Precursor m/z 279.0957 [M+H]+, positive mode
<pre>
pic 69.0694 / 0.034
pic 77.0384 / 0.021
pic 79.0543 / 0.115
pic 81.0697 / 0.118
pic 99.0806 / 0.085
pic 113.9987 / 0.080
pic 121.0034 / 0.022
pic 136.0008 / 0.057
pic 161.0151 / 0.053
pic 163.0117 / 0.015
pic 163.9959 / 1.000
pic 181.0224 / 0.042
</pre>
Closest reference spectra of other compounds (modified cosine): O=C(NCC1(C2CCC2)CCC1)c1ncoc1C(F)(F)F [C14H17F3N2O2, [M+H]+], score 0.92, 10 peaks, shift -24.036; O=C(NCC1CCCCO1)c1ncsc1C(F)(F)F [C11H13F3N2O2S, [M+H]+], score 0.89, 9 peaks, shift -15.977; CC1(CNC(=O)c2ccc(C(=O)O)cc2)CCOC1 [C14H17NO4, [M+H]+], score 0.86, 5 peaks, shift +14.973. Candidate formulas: C11H13F3N2O3 (+2.1 ppm), C9H18F3O4P (-3.8 ppm), C14H18N2S2 (-9.8 ppm); 33 CHNOPSFCl formulas within 10 ppm. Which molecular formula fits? C11H13F3N2O3. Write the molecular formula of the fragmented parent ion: C11H14F3N2O3+. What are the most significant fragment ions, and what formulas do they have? 163.9959 C5HF3NO2+, 81.0697 C6H9+, 79.0543 C6H7+. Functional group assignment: amide, alcohol, trifluoromethyl. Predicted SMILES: c1(C(=O)NCC2(CCO)CC2)ncoc1C(F)(F)F. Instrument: Bruker timsTOF Pro 2. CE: 40 eV. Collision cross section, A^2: 150.3.
